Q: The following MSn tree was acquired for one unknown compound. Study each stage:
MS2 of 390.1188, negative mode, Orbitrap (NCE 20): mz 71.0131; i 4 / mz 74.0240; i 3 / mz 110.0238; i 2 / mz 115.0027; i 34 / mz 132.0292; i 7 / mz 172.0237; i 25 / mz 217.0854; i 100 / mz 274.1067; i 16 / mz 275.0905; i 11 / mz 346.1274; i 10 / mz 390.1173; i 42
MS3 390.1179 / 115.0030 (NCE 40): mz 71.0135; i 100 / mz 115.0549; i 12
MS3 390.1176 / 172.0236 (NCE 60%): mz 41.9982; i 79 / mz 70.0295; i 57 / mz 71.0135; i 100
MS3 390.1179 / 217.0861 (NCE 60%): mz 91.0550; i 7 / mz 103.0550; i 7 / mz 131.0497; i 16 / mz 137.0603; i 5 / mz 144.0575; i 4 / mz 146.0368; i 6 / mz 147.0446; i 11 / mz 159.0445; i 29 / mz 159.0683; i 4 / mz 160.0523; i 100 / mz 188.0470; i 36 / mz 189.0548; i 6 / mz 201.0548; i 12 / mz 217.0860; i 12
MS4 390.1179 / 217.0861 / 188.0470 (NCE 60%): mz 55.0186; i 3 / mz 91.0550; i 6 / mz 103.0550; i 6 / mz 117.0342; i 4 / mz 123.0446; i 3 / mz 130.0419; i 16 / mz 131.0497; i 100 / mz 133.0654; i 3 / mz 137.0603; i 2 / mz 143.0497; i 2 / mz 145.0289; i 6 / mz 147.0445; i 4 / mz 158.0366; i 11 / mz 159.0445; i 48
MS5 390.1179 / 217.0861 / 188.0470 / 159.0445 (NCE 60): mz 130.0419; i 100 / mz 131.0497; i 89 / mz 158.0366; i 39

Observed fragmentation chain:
C19H20NO8-, minus C15H17NO4 gives C4H3O4-
C19H20NO8-, minus C6H7NO5 gives C13H13O3-, minus C2H5 gives C11H8O3-, minus CHO gives C10H7O2-
{"adduct": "[M-H]-", "formula": "C19H21NO8", "name": "EiM07-16913", "smiles": "OC(=O)CC(NC(=O)COc1ccc2c(CCC)cc(=O)oc2c1C)C(=O)O"}
